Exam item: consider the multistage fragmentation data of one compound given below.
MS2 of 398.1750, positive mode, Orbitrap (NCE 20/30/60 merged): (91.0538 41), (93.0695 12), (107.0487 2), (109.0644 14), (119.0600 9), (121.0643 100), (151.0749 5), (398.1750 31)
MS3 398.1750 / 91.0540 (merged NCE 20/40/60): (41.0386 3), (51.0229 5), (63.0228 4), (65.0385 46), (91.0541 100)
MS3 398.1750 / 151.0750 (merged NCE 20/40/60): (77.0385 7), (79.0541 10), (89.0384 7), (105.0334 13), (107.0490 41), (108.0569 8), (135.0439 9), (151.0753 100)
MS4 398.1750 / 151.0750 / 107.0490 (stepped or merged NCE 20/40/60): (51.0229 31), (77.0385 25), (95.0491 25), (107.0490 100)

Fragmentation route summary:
C26H24NO3+, minus C19H17NO3 gives C7H7+
Adduct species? [M+H]+. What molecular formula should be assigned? C26H23NO3. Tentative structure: c1cccc(Cn2cc(C(=O)c3ccc(C)c(C)c3)c(=O)c3ccccc32)c1OC.
